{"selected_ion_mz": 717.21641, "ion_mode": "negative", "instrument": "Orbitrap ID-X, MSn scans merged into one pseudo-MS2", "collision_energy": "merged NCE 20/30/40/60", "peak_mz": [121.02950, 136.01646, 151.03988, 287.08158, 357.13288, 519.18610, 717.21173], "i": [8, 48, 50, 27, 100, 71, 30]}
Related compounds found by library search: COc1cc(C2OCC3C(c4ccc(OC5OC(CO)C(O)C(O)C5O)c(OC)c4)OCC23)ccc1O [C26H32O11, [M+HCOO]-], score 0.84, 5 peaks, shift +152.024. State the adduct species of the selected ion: [M+Cl]-. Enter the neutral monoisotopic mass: 682.2473. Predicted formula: C32H42O16. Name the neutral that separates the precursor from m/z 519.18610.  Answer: C6H11ClO5. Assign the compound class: Lignan glycosides. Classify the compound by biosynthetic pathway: Shikimates and Phenylpropanoids / Lignans. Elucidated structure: C12COC(c3ccc(OC4OC(CO)C(O)C(O)C4O)c(OC)c3)C1COC2c1ccc(OC2OC(CO)C(O)C(O)C2O)c(OC)c1. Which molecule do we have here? Pinoresinol diglucoside. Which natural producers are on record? Eucommia ulmoides, Sedum sarmentosum, Eleutherococcus senticosus.
